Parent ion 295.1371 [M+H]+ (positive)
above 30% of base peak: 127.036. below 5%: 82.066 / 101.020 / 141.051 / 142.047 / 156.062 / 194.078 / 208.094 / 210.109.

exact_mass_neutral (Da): 294.1292
Formulas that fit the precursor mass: C16H20ClFN2 (-0.3 ppm), C9H22N6OS2 (+0.6 ppm), C14H16F2N4O (+2.1 ppm), C16H22O3S (+2.9 ppm), C13H26O3S2 (-8.5 ppm); 25 CHNOPSFCl formulas within 10 ppm
Best-fit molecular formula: C14H16F2N4O
Key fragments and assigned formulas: 210.109 C12H14F2N+; 208.094 C12H12F2N+; 127.036 C7H5F2+
Structure, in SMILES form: OC1(Cn2ccnn2)CCN(Cc2c(F)cccc2F)C1
Which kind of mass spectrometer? Bruker timsTOF Pro 2
Energy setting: 40 eV
Collision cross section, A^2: 160.6
